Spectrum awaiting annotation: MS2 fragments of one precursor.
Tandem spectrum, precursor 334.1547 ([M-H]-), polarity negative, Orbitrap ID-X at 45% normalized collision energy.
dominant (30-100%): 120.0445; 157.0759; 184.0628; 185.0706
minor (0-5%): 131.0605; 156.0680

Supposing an [M-H]- ion, M works out to 334.1547 + 1.0073 = 335.1620 Da.
Within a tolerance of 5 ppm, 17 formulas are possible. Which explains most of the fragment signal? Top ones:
C13H18FN9O +0.4 ppm, 100%
C15H22ClN7 -1.6 ppm, 50%
C10H19F2N9O2 -3.0 ppm, 64%
C16H17N9 +3.8 ppm, 38%
C20H21N3O2 -4.2 ppm, 100%
Rather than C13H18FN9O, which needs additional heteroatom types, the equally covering C20H21N3O2 is selected (-4.2 ppm, RDBE 12).
Working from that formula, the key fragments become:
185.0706 C11H9N2O-, loss of C9H11NO
184.0628 C11H8N2O-, loss of C9H12NO
157.0759 C10H9N2-, loss of C10H11NO2
156.0680 C10H8N2-, loss of C10H12NO2
120.0445 C7H6NO-, loss of C13H14N2O
The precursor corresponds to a C20H21N3O2 species with structure CCOc1ccc(N2CC(c3nc4ccc(C)cc4[nH]3)CC2=O)cc1.
Stereoisomers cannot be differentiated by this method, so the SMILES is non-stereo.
